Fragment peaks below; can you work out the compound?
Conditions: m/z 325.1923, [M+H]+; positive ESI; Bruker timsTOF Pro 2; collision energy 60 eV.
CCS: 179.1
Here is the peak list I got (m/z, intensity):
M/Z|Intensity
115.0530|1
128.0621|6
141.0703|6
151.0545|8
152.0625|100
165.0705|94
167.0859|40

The [M+H]+ assignment implies a neutral mass of 325.1923 - 1.0073 = 324.1850 Da.
25 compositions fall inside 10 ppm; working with C20H24N2O2 (+3.8 ppm; RDBE 10).
Product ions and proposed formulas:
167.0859 C13H11+, loss of C7H14N2O2
165.0705 C13H9+, loss of C7H16N2O2
141.0703 C11H9+, loss of C9H16N2O2
128.0621 C10H8+, loss of C10H17N2O2
Fragment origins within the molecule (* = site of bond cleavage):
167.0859 *C(c1ccccc1)c1ccccc1
165.0705 *C(c1ccccc1)c1ccccc1
Thus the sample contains 2-[4-(diphenylmethyl)piperazin-1-yl]propanoic acid (C20H24N2O2), drawn as CC(C(=O)O)N1CCN(C(c2ccccc2)c2ccccc2)CC1.
